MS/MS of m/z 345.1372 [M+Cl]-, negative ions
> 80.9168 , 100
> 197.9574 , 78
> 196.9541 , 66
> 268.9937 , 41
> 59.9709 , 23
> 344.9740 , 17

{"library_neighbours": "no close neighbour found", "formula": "C19H22N2O2", "instrument": "Orbitrap ID-X, MSn scans merged into one pseudo-MS2", "collision_energy": "merged NCE 15/20/40/60"}
